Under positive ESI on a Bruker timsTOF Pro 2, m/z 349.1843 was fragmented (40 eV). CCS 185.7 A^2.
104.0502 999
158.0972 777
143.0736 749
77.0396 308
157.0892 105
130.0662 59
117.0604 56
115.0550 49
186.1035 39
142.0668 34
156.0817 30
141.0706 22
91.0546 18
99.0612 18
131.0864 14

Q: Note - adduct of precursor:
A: [M+H]+
Q: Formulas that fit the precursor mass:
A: C18H22F2N4O (+2.5 ppm), C17H27ClF2N2O (-2.8 ppm), C18H25FN4S (-3.9 ppm), C11H19F3N10 (+6.9 ppm), C20H25FO4 (+9.6 ppm); 42 CHNOPSFCl formulas within 10 ppm
Q: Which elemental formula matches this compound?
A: C18H22F2N4O
Q: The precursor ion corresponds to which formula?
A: C18H23F2N4O+
Q: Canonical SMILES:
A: CC(C)(NC(=O)C1CCCC(F)(F)C1)c1cn(-c2ccccc2)nn1
